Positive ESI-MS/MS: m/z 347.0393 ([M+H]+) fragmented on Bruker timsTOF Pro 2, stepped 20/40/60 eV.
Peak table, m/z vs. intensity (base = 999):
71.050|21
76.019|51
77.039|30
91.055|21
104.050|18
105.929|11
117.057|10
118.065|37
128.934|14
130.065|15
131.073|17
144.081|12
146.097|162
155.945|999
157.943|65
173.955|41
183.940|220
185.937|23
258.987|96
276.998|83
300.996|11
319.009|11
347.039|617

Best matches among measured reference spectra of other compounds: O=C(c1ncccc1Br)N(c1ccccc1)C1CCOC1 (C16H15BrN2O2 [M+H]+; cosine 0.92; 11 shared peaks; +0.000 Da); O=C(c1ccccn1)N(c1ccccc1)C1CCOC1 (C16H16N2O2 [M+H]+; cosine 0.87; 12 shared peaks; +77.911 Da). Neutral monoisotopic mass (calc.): 346.0317. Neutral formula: C16H15BrN2O2. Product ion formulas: 276.998 C12H10BrN2O+, 258.987 C12H8BrN2+, 183.940 C6H3BrNO+, 155.945 C5H3BrN+, 146.097 C10H12N+. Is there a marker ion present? 77.039 = phenyl. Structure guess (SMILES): O=C(c1ccc(Br)cn1)N(c1ccccc1)C1CCOC1.
